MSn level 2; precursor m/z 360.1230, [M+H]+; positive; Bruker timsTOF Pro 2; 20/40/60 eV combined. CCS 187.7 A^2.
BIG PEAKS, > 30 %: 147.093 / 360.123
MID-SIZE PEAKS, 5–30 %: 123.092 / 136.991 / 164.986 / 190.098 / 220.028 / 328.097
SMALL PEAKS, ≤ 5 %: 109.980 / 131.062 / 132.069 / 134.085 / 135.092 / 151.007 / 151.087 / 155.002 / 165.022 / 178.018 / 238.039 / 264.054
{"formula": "C17H18ClN5O2", "smiles": "COC1CC(c2nc(C)c(C)[nH]2)N(C(=O)c2ncc(C#N)cc2Cl)C1"}
